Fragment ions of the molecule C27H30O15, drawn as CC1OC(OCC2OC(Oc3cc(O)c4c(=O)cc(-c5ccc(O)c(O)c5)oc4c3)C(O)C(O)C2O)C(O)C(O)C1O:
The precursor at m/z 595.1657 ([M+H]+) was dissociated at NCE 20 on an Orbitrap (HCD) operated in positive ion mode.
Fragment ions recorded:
287.0554	100
449.1078	69
85.0281	7
129.0545	4
71.0489	3
